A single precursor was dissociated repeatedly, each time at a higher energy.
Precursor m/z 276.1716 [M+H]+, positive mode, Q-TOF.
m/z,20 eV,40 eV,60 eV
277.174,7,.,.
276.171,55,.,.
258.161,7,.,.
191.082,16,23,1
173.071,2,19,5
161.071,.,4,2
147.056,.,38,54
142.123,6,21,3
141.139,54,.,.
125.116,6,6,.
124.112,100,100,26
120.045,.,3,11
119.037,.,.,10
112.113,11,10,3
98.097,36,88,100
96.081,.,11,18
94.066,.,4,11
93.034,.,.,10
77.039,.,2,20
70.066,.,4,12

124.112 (C8H14N+) dominates at low energy and 98.097 (C6H12N+) at high energy.
1. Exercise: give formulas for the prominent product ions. 191.082 C10H11N2O2+, 173.071 C10H9N2O+, 147.056 C8H7N2O+, 142.123 C8H16NO+, 141.139 C8H17N2+, 124.112 C8H14N+, 120.045 C7H6NO+, 119.037 C7H5NO+
2. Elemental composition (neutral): C15H21N3O2
3. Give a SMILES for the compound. OC(CNc1nc2ccccc2o1)CN1CCCCC1
4. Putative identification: 1-[(1,3-benzoxazol-2-yl)amino]-3-(piperidin-1-yl)propan-2-ol
